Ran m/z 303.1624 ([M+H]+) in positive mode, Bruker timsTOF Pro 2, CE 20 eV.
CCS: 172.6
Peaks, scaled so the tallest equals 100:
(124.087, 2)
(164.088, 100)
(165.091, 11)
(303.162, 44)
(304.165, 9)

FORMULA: C16H19FN4O
GROUPS: amide, aniline nitrogen, benzene ring, pyrazole, aryl fluoride
SMILES: Cc1cc(NC(=O)CN2CCCc3cc(F)ccc32)n(C)n1
